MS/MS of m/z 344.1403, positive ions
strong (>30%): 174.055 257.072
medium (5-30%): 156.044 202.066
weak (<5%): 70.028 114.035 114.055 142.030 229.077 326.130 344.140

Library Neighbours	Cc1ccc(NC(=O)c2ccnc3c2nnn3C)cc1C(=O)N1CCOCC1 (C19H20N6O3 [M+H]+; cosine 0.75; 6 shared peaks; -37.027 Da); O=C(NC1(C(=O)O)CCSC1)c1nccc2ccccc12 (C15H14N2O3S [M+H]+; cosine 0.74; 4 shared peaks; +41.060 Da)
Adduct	[M+H]+
Formula	C18H18FN3O3
Fragments	257.072 C14H10FN2O2+, 174.055 C10H8NO2+, 156.044 C10H6NO+
Groups	amide; benzene ring; pyridine; morpholine; aryl fluoride
Smiles	Cc1ccc(NC(=O)c2ccc(F)cn2)cc1C(=O)N1CCOCC1
Instrument	Orbitrap ID-X
Collision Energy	30% (normalized)
